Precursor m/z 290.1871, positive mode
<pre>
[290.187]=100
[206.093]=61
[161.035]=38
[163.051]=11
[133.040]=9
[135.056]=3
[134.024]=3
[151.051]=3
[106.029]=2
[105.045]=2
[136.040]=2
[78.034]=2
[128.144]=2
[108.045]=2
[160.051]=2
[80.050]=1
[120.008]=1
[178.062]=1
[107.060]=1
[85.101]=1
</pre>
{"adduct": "[M+H]+", "formula": "C16H23N3O2", "fragments": "206.093 C10H12N3O2+, 163.051 C8H7N2O2+, 161.035 C8H5N2O2+, 135.056 C7H7N2O+, 133.040 C7H5N2O+", "smiles": "CCC(CC)CN(CC)C(=O)c1cnc2onc(C)c2c1", "instrument": "Bruker timsTOF Pro 2", "collision_energy": "stepped 20/40/60 eV", "ccs": "173.3"}
